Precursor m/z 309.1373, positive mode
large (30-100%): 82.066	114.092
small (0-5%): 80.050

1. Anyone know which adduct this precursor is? [M+H]+
2. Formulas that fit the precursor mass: C9H21ClN8S (+0.6 ppm), C16H21ClN2O2 (+2.8 ppm), C11H19ClF2N6 (-8.9 ppm); 35 CHNOPSFCl formulas within 10 ppm
3. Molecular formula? C16H21ClN2O2
4. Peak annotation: 114.092 C6H12NO+, 82.066 C5H8N+
5. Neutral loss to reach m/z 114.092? C10H10ClNO
6. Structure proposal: COC1CC(C(=O)NC2(c3cccc(Cl)c3)CC2)N(C)C1
7. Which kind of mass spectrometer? Bruker timsTOF Pro 2
8. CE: 40 eV
9. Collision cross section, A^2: 171.9
